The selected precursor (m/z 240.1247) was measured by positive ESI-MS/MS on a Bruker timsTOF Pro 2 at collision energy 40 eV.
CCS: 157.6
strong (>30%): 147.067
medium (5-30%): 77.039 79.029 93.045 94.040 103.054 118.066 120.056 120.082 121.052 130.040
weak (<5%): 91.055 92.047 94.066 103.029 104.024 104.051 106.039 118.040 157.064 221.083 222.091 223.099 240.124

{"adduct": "[M+H]+", "formula": "C13H13N5", "smiles": "N#Cc1nccnc1NCCNc1ccccc1"}
